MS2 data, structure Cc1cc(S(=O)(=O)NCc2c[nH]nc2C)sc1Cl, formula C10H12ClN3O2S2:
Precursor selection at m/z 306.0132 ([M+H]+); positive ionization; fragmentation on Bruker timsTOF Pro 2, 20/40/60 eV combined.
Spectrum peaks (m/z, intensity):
68.050	4
69.046	4	C3H5N2+
83.061	49	C4H7N2+
87.000	11
93.045	4	C5H5N2+
95.061	100	C5H7N2+
110.072	4	C5H8N3+
118.972	17	C4H4ClS+
130.972	7	C5H4ClS+
146.967	11
194.934	29	C5H4ClO2S2+
223.961	5	C6H7ClNO2S2+
306.014	49	C10H13ClN3O2S2+
